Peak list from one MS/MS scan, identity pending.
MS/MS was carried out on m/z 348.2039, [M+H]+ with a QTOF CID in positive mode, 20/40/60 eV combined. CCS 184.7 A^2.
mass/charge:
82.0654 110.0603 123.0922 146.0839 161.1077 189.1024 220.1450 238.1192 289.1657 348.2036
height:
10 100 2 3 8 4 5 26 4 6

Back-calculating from [M+H]+, 348.2039 - 1.0073 yields a neutral mass of 347.1966 Da.
Taking C17H25N5O3 from the 24 candidates at 10 ppm (+2.5 ppm error, RDBE 8).
With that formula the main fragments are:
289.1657 C15H21N4O2+, loss of C2H5NO
238.1192 C11H16N3O3+, loss of C6H10N2
220.1450 C12H18N3O+, loss of C5H8N2O2
189.1024 C11H13N2O+, loss of C6H13N3O2
161.1077 C10H13N2+, loss of C7H13N3O3
110.0603 C6H8NO+, loss of C11H18N4O2
82.0654 C5H8N+, loss of C12H18N4O3
The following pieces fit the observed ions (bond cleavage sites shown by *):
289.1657 *CC(CN1C(=O)NC(C)(C)C1=O)C(*)c1c(C)nn(C)c1C
238.1192 *C1C(CN2C(=O)NC(C)(C)C2=O)CC(=O)N1C
220.1450 *CC1CC(=O)N(C)C1c1c(C)nn(C)c1C
110.0603 *CC1CC(=O)N(C)C1*
All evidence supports C17H25N5O3 with the connectivity Cc1nn(C)c(C)c1C1C(CN2C(=O)NC(C)(C)C2=O)CC(=O)N1C.
